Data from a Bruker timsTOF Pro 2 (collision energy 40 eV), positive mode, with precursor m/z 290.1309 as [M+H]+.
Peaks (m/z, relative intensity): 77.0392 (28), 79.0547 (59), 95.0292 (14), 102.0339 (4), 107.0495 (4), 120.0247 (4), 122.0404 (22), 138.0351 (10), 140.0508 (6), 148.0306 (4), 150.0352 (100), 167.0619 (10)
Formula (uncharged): C15H16FN3O2
Common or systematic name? rac-(1R,2R,4S,5S)-4-amino-N-[(5-fluoro-1,2-benzoxazol-3-yl)methyl]bicyclo[3.1.0]hexane-2-carboxamide
Best-matching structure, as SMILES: NC1CC(C(=O)NCc2noc3ccc(F)cc23)C2CC12
